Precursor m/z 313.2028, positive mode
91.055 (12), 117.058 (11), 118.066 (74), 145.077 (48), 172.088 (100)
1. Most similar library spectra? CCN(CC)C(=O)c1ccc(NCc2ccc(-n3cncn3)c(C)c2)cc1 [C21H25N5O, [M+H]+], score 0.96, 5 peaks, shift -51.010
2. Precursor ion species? [M+H]+
3. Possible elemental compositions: C10H26ClFN8 (+0.7 ppm), C18H24N4O (+1.6 ppm), C16H29N2O2P (-3.7 ppm), C11H29N4O4P (+9.2 ppm); 20 CHNOPSFCl formulas within 10 ppm
4. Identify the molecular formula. C18H24N4O
5. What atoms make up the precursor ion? C18H25N4O+
6. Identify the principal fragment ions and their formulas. 172.088 C10H10N3+, 118.066 C8H8N+, 91.055 C7H7+
7. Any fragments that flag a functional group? 91.055 = benzyl/tropylium
8. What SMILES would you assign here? Cc1cc(CN2CCOC3(CCCC3)C2)ccc1-n1cncn1
9. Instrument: Bruker timsTOF Pro 2
10. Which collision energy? 40 eV
11. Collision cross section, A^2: 181.8
